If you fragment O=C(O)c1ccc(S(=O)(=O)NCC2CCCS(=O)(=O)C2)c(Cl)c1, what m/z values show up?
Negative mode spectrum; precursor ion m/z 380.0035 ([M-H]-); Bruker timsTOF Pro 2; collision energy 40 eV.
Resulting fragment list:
FAINT, below 5% | 236.075 [C12H14NO2S-]; 272.052 [C12H15ClNO2S-]; 162.059 [C6H12NO2S-]; 139.994
MODERATE, 5-30% | 133.033 [C5H9O2S-]; 174.962 [C6H4ClO2S-]; 126.011; 63.962 [O2S-]
INTENSE, above 30% of base peak | 189.974 [C6H5ClNO2S-]; 336.014 [C12H15ClNO4S2-]
